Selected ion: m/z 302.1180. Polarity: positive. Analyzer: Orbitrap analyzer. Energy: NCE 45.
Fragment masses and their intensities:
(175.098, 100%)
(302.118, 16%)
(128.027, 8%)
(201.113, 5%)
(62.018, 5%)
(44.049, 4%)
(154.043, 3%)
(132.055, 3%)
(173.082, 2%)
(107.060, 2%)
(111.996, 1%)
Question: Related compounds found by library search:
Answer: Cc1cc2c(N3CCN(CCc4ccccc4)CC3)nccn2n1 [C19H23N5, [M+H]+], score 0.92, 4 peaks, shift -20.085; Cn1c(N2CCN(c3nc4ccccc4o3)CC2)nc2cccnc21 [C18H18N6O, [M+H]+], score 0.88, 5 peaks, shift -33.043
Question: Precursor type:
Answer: [M+H]+
Question: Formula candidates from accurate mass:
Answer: C13H15N7S (-0.8 ppm), C7H14F3N7O3 (-1.0 ppm), C11H17FN5O2P (+1.1 ppm), C10H13F2N7O2 (+2.8 ppm), C10H22ClFN3O2P (-5.0 ppm); 22 CHNOPSFCl formulas within 5 ppm
Question: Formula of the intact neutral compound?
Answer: C13H15N7S
Question: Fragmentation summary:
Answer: 201.113 C11H13N4+; 175.098 C9H11N4+; 128.027 C4H6N3S+
Question: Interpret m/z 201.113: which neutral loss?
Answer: C2H3N3S
Question: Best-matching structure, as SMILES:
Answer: Cn1ccc2c(N3CCN(c4cnsn4)CC3)ncnc21
